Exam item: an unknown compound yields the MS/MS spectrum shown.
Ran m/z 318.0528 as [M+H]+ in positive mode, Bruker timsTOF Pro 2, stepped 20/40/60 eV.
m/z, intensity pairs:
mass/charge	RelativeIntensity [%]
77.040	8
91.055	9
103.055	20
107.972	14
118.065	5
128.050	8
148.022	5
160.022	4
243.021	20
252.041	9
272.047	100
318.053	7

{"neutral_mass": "317.0446", "precursor_ion": "C12H11F3N3O2S+", "fragments": "272.047 C11H9F3N3S+; 128.050 C9H6N+; 118.065 C8H8N+", "neutral_losses": "CH2O2 (formic acid (or H2O + CO)) to 272.047", "formula": "C12H10F3N3O2S", "rdbe": "8", "groups": "carboxylic acid, benzene ring, trifluoromethyl", "smiles": "O=C(O)C(Cc1ccccc1)Nc1nc(C(F)(F)F)ns1"}
